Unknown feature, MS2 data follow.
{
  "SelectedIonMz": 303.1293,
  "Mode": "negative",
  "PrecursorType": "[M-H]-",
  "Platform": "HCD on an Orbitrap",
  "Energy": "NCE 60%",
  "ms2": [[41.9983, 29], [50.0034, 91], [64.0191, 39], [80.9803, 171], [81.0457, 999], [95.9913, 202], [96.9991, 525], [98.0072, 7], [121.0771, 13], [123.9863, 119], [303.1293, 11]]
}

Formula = C15H20N4OS
Smiles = Cc1nccn1CC1CCN(C(=O)Nc2cccs2)CC1
